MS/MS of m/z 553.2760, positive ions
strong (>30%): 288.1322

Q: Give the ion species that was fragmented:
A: [2M+Na]+
Q: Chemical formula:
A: C13H19N3O3
Q: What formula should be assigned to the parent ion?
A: C26H38N6NaO6+
Q: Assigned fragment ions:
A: 288.1322 C13H19N3NaO3+
Q: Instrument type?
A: Bruker timsTOF Pro 2
Q: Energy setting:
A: 20/40/60 eV combined
Q: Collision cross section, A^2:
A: 230.3
